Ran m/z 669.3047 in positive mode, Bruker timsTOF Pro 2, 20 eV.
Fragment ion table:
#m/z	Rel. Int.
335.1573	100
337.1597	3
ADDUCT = [2M+H]+
NEUTRAL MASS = 334.1493
FORMULA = C18H20F2N2O2
